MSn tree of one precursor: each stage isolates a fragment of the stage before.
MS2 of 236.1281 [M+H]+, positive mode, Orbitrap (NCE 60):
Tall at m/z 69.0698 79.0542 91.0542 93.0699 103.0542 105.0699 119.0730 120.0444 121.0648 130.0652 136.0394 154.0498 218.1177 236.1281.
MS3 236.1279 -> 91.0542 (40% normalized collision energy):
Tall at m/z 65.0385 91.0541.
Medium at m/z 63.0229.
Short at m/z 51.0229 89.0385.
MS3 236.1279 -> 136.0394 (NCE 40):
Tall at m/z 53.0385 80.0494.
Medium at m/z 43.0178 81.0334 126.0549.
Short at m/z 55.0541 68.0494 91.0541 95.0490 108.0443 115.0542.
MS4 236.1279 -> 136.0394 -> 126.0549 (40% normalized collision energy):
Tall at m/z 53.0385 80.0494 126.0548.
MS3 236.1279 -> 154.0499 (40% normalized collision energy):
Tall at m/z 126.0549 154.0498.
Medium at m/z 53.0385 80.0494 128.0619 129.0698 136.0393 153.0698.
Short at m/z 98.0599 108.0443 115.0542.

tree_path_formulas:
C13H18NO3+ -(C6H12O)-> C7H6NO2+
C13H18NO3+ -(C6H10)-> C7H8NO3+
Q: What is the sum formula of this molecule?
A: C13H17NO3
Q: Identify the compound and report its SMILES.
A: O=c1[nH]c2c(cc1C(=O)O)CC(C(C)C)CC2
